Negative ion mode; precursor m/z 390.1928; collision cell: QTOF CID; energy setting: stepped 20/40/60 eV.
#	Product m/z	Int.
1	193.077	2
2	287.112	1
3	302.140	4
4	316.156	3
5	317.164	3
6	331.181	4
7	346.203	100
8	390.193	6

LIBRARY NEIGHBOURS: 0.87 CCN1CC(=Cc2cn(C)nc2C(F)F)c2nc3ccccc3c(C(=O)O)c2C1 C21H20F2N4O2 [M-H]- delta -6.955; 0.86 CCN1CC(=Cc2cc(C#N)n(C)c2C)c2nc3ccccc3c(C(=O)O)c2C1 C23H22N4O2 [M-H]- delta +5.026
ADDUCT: [M-H]-
CANDIDATE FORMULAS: C22H33NOS2 (-0.7 ppm), C18H30FNO7 (-1.4 ppm), C22H25N5O2 (-1.9 ppm), C16H31Cl2N7 (-4.4 ppm); 63 CHNOPSFCl formulas within 10 ppm
FORMULA: C22H25N5O2
FRAGMENTS: 346.203 C21H24N5-; 316.156 C19H18N5-; 302.140 C18H16N5-
RDBE: 13
SMILES: CCN1CC(=Cc2cnc(N(C)C)n2C)c2nc3ccccc3c(C(=O)O)c2C1
